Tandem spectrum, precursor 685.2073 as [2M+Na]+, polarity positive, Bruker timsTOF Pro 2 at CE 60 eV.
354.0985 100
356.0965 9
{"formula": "C17H18ClN3O2"}
